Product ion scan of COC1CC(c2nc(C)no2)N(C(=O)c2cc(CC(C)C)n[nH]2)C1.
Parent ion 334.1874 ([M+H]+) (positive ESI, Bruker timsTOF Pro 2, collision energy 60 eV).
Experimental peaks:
151.0872  100
108.0323  32
80.0370  11
68.0498  5
77.0387  2
